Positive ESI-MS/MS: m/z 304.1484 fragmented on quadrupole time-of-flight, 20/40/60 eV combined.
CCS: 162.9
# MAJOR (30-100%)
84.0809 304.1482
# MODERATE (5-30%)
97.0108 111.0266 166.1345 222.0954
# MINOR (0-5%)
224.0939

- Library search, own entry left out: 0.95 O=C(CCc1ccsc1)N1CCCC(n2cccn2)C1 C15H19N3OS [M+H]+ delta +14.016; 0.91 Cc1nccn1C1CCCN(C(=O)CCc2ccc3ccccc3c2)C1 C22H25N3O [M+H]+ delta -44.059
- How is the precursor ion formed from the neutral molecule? [M+H]+
- Monoisotopic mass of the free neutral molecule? 303.1405
- Which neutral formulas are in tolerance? C12H24ClF2NO3 (-0.5 ppm), C10H20F3N3O4 (+1.8 ppm), C16H21N3OS (+1.9 ppm), C10H24Cl2FN5 (+6.1 ppm), C8H17F4N7O (-6.4 ppm); 28 CHNOPSFCl formulas within 10 ppm
- Which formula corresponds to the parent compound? C16H21N3OS
- Key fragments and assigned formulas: 222.0954 C12H16NOS+; 166.1345 C9H16N3+; 111.0266 C6H7S+; 97.0108 C5H5S+; 84.0809 C5H10N+
- What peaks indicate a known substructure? 84.0809 = tetrahydropyridinium (piperidine type)
- Which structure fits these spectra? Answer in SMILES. Cc1cnn(C2CCCN(C(=O)CCc3ccsc3)C2)c1
